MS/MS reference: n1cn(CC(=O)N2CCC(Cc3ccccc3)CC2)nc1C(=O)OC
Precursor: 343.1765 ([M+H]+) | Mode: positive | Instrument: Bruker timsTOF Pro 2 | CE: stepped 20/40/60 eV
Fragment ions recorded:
343.1774 999 C18H23N4O3+
311.1510 689 C17H19N4O2+
174.1286 308 C12H16N+
188.1442 209 C13H18N+
91.0549 173 C7H7+
82.0661 112 C5H8N+
129.0706 97 C10H9+
216.1393 82 C14H18NO+
200.1079 51 C13H14NO+
96.0815 46 C6H10N+
269.1372 42
283.1565 37 C16H19N4O+
131.0861 36 C10H11+
155.0865 31 C12H11+
157.1023 31 C12H13+
117.0705 26 C9H9+
143.0860 26 C11H11+
145.1024 25 C11H13+
227.1190 25
128.0624 23 C10H8+
Ion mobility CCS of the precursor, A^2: 191.8
